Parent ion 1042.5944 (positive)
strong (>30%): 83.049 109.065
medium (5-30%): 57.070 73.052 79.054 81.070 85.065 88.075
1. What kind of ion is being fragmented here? [M+H]+
2. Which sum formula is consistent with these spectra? C53H87NO19
3. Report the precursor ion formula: C53H88NO19+
4. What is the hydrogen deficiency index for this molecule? 11
5. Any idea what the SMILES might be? CCC1OC(=O)CC(OC(C)=O)C(C)C(OC2OC(C)C(OC3CC(C)(O)C(OC(=O)CC(C)C)C(C)O3)C(N(C)C)C2O)C(CC=O)CC(C)C(=O)C=CC(C)=CC1COC1OC(C)C(O)C(OC)C1OC
6. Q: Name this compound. Tylvalosin
7. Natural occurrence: Streptomyces thermotolerans
8. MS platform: Orbitrap ID-X
9. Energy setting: NCE 60
